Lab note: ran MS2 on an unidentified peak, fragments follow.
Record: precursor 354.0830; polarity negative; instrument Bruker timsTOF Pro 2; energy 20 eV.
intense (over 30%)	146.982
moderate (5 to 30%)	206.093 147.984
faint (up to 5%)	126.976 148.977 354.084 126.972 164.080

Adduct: [M-H]-
Formula: C16H16ClF2N3O2
Smiles: Cc1nnc(CC2CCC(NC(=O)c3cc(F)c(Cl)cc3F)C2)o1
